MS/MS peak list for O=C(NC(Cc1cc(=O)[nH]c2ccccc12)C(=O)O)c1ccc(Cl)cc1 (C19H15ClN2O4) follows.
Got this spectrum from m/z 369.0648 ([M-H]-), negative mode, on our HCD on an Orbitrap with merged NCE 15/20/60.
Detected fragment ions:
mzs = [41.998,142.066,154.006,158.061,170.061,214.050,325.073,369.063]
intensities = [369,138,620,220,591,146,999,156]
